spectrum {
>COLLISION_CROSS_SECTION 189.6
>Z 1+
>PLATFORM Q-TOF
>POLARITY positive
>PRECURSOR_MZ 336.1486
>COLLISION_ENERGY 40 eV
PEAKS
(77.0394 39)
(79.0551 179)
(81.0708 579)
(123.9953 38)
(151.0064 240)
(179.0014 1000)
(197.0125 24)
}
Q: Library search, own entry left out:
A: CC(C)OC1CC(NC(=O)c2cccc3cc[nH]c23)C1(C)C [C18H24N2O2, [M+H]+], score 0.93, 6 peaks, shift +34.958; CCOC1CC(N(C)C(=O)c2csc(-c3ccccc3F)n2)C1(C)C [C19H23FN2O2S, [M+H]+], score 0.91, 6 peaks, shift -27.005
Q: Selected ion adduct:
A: [M+H]+
Q: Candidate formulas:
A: C16H27Cl2NO2 (-1.7 ppm), C17H22ClN3O2 (+3.8 ppm), C16H22N3O3P (+4.3 ppm), C10H16F3N9O (-5.0 ppm), C14H23ClF5N (-7.7 ppm); 47 CHNOPSFCl formulas within 10 ppm
Q: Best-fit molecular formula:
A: C17H22ClN3O2
Q: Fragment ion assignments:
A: 179.0014 C8H4ClN2O+, 151.0064 C7H4ClN2+, 81.0708 C6H9+, 79.0551 C6H7+, 77.0394 C6H5+
Q: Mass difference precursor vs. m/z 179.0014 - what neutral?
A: C9H19NO
Q: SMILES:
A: CC(C)OC1CCC(NC(=O)c2ncc3cc(Cl)ccn23)CC1
Q: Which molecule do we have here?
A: 7-chloro-N-[4-(propan-2-yloxy)cyclohexyl]imidazo[1,5-a]pyridine-3-carboxamide
